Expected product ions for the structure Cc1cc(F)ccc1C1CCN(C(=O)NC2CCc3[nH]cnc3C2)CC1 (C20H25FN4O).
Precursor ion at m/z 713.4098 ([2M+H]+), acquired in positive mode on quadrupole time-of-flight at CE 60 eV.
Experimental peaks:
M/Z;rel. int.
121.076;16
123.060;3
164.082;100
357.208;60
